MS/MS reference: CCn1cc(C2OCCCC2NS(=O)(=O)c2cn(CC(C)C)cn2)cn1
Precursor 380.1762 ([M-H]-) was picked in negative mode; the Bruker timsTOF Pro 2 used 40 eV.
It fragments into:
77.966:7[NO2S-] 95.062:3[C5H7N2-] 123.093:44[C7H11N2-] 146.002:6[C3H4N3O2S-] 187.056:60 202.066:100[C7H12N3O2S-] 380.176:40[C17H26N5O3S-]
Ion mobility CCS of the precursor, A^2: 192.9
